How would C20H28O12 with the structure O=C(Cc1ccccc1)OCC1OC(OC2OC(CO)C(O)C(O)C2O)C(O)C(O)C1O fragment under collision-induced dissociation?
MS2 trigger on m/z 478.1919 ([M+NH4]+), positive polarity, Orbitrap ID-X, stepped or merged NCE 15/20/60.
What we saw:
peak 281.1026 1000 [C14H17O6+]
peak 91.0541 800 [C7H7+]
peak 137.0598 201 [C8H9O2+]
peak 145.0497 196 [C6H9O4+]
peak 263.0918 154 [C14H15O5+]
peak 85.0283 150 [C4H5O2+]
peak 127.0389 141 [C6H7O3+]
peak 69.0333 114 [C4H5O+]
peak 81.0333 93 [C5H5O+]
peak 97.0283 62 [C5H5O2+]
peak 109.0283 47 [C6H5O2+]
peak 245.0812 31 [C14H13O4+]
